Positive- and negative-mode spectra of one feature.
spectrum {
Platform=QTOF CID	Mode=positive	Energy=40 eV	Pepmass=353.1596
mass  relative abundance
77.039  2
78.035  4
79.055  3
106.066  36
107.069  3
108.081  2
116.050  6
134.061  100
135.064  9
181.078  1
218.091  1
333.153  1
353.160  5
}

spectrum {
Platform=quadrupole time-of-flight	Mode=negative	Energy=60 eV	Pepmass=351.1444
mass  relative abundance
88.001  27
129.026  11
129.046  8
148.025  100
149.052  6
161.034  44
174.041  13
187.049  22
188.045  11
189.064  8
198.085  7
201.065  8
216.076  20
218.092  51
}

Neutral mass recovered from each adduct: 352.1523 from 353.1596 as [M+H]+, 352.1517 from 351.1444 as [M-H]-.
What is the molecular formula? C17H19F3N4O. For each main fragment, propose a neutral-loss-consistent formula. from the [M+H]+ precursor, 134.061 C8H8NO+. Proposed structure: CCc1cnccc1C(=O)N1CCCC(c2ncc(C(F)(F)F)[nH]2)C1.
